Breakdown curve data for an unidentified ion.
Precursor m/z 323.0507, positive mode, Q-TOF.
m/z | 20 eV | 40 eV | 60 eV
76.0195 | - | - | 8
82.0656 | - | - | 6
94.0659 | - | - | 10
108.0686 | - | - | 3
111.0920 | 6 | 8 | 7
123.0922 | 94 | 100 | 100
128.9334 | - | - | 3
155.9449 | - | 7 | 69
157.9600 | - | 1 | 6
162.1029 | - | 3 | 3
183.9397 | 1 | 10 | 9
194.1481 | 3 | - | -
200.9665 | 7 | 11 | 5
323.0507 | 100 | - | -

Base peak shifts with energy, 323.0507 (C13H16BrN4O+) first, then 123.0922 (C7H11N2+) at the top of the ramp.
adduct	[M+H]+
fragments	200.9665 C6H6BrN2O+, 155.9449 C5H3BrN+, 123.0922 C7H11N2+
formula	C13H15BrN4O
smiles	Cc1nn(C)c(C)c1CNC(=O)c1cncc(Br)c1
